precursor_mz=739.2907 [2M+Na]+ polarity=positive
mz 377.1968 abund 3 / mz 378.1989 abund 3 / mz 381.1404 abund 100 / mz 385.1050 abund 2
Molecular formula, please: C17H21F3N2O3
Precursor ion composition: C34H42F6N4NaO6+
How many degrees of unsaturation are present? 7
Which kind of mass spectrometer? Bruker timsTOF Pro 2
Which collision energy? 20 eV
Collision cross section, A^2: 256.7
